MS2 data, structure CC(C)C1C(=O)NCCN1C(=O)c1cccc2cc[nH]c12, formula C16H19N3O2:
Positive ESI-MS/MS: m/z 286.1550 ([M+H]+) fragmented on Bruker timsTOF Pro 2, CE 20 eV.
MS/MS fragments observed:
major	187.0872 258.1601
moderate	144.0449 286.1557
